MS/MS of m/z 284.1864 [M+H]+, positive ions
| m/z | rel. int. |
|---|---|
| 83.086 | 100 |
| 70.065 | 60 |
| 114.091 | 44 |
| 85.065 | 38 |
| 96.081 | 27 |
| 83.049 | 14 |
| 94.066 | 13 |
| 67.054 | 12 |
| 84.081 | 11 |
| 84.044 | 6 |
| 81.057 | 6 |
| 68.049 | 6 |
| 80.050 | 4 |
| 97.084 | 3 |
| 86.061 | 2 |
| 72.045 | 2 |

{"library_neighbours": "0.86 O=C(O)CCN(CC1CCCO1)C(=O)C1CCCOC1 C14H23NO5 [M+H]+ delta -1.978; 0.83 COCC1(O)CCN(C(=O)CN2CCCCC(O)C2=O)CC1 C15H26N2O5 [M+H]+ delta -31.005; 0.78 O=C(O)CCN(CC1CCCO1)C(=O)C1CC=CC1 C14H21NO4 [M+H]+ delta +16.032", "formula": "C15H25NO4", "fragments": "114.091 C6H12NO+, 96.081 C6H10N+, 94.066 C6H8N+, 85.065 C5H9O+, 83.086 C6H11+, 83.049 C5H7O+, 70.065 C4H8N+, 67.054 C5H7+", "smiles": "C(=O)(O)CCN(CC1CCCO1)C(=O)C1CCCCC1", "name": "3-{1-cyclohexyl-N-[(oxolan-2-yl)methyl]formamido}propanoic acid", "instrument": "Bruker timsTOF Pro 2", "collision_energy": "60 eV", "ccs": "166.8"}
